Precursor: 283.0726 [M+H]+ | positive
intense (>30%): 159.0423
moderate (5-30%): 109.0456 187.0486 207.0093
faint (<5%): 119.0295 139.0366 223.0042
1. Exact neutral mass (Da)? 282.0650
2. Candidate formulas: C10H13F3N2O2S (+1.2 ppm), C9H12F2N2O6 (-3.6 ppm), C7H15ClN6O2S (-4.4 ppm), C8H7FN8O3 (+10.0 ppm); 46 CHNOPSFCl formulas within 10 ppm
3. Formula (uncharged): C10H13F3N2O2S
4. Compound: N-(2-aminoethyl)-4-methyl-3-(trifluoromethyl)benzene-1-sulfonamide
5. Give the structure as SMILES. Cc1ccc(S(=O)(=O)NCCN)cc1C(F)(F)F
6. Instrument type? Bruker timsTOF Pro 2
7. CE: 40 eV
8. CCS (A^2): 167.2
